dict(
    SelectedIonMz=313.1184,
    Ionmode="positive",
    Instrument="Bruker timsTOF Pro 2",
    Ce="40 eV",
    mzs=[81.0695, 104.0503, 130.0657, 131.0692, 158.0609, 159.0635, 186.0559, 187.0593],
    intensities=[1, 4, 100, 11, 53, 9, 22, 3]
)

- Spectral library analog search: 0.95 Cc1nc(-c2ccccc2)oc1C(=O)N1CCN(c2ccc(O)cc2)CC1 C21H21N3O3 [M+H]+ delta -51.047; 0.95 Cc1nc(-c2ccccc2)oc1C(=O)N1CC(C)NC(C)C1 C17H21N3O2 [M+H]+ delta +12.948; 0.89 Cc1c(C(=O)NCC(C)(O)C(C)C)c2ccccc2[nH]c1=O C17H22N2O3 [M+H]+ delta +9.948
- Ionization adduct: [M+H-NH3]+
- Exact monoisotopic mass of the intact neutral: 329.1376
- Which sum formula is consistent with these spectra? C17H19N3O4
- What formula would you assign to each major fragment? 186.0559 C11H8NO2+; 158.0609 C10H8NO+; 130.0657 C9H8N+
- Count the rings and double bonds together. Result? 10
- Functional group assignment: amide, benzene ring, morpholine
- Proposed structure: c1(C(=O)N2CCOCC2CC(N)=O)oc(-c2ccccc2)nc1C
